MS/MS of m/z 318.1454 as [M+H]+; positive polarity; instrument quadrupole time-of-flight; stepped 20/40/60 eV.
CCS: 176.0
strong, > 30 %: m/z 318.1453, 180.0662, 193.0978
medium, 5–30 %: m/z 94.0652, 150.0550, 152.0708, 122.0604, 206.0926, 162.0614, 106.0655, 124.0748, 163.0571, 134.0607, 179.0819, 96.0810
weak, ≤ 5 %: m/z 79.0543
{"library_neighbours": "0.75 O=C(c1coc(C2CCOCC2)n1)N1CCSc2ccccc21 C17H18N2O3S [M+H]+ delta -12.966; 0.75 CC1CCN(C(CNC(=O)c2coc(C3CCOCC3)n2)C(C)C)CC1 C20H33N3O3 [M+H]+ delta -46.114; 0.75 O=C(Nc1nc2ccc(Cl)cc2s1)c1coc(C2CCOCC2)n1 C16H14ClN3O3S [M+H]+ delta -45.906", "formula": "C16H19N3O4", "precursor_ion": "C16H20N3O4+", "smiles": "COc1cccnc1N(C)C(=O)c1coc(C2CCOCC2)n1"}
